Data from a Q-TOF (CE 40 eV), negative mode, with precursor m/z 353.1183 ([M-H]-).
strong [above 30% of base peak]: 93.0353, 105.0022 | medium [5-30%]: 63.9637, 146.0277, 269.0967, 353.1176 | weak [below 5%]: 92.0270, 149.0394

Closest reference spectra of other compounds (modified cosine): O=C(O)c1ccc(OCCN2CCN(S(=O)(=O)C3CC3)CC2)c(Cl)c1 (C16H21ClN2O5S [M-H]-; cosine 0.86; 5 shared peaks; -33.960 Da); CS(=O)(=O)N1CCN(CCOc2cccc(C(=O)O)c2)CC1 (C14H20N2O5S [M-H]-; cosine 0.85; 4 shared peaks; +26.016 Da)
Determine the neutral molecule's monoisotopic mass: 354.1249
Predicted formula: C16H22N2O5S
Q: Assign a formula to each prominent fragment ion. 146.0277 C5H8NO2S-, 105.0022 C3H5O2S-, 93.0353 C6H5O-
Which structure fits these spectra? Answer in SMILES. C1CN(CCOc2cccc(C(=O)O)c2)CCN1S(=O)(=O)C1CC1
